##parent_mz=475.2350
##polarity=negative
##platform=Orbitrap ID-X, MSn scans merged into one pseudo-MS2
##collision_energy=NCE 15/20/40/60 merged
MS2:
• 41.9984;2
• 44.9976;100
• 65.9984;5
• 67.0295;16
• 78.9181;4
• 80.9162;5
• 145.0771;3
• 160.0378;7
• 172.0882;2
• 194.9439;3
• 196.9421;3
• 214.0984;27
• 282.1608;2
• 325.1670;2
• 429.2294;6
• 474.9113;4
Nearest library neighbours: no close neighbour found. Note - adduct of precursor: [M+HCOO]-. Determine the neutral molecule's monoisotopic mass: 430.2369. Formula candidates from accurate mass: C26H30N4O2 (-0.2 ppm), C21H31ClN8 (+1.8 ppm), C17H36ClFN4O5 (+2.3 ppm), C19H27FN10O (+3.4 ppm), C25H35ClN2O2 (-4.4 ppm); 53 CHNOPSFCl formulas within 5 ppm. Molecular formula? C26H30N4O2. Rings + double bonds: 14. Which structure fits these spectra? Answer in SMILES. Cc1cc(C)cc(Oc2cc(N3CCC(C(=O)NCCc4ccccc4)CC3)ncn2)c1.
